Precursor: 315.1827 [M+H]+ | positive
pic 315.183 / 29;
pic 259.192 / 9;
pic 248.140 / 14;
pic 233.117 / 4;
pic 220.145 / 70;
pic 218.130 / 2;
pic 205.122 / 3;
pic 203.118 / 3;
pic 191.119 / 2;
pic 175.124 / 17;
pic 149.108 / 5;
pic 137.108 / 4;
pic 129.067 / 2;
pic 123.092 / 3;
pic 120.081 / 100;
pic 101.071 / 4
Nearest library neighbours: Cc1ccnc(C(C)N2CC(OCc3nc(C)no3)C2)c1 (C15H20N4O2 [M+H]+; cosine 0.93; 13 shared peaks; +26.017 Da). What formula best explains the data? C17H22N4O2. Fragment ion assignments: 259.192 C15H23N4+; 175.124 C11H15N2+; 149.108 C9H13N2+; 137.108 C8H13N2+; 120.081 C8H10N+. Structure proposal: Cc1ccnc(C(C)N2CC(OCc3nc(C4CC4)no3)C2)c1. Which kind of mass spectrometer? Bruker timsTOF Pro 2. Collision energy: 20 eV. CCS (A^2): 179.0.
